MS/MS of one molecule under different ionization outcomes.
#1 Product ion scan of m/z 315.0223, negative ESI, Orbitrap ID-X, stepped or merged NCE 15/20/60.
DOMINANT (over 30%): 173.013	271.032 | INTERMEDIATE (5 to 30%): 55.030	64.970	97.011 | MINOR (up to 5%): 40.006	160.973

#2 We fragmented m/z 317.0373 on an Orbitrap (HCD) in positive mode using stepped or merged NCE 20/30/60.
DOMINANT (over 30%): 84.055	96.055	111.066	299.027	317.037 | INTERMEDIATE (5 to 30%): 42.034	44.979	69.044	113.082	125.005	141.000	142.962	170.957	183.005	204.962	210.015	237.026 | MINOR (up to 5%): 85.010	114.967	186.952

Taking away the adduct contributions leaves 316.0296 from 315.0223 as [M-H]-, 316.0300 from 317.0373 as [M+H]+.
1. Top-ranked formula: C10H12N4O4S2
2. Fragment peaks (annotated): from the [M-H]- precursor, 271.032 C9H11N4O2S2-, 173.013 C4H5N4O2S-, 160.973 C5H5O2S2-, 97.011 C5H5S-, 64.970 HO2S-
3. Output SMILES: S(=O)(=O)(NCc1nncn1C)c1c(C)csc1C(=O)O
